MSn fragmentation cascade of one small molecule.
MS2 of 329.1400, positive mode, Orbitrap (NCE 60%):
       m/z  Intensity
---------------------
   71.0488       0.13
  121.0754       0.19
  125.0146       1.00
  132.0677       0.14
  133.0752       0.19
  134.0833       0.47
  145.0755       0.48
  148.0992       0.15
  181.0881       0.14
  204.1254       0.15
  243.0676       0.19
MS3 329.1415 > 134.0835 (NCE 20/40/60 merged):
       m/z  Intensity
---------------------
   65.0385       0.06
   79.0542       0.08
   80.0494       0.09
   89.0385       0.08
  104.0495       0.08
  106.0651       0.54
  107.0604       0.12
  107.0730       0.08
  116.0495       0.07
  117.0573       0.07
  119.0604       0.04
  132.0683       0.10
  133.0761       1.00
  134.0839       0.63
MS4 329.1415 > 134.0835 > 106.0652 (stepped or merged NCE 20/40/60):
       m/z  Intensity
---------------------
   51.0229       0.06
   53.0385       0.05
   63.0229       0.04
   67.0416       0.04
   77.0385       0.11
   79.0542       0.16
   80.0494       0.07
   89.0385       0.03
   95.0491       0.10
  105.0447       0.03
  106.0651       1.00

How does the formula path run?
C19H22ClN2O+ -(C11H12ClO)-> C8H10N2+ -(CH2N)-> C7H8N+
Adduct	[M+H]+
Formula	C19H21ClN2O
Smiles	CC1CCN(c2cc(N)cc(C(=O)c3ccc(Cl)cc3)c2)CC1
